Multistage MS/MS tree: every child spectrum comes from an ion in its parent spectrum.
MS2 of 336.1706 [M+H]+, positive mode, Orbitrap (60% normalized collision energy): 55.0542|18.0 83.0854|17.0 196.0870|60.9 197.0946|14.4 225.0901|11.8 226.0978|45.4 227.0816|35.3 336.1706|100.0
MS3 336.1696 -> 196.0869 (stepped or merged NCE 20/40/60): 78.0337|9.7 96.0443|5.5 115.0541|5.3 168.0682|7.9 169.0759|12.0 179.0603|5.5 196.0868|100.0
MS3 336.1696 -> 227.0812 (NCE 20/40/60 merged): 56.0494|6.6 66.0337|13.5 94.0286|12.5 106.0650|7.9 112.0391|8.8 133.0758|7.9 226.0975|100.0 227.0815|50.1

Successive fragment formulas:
C20H22N3O2+ -(C8H12O2)-> C12H10N3+
Neutral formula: C20H21N3O2. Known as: N-(2-methyl-3-[1,3]oxazolo[4,5-b]pyridin-2-ylphenyl)cyclohexanecarboxamide. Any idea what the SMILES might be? Cc1c(NC(=O)C2CCCCC2)cccc1-c1nc2ncccc2o1.
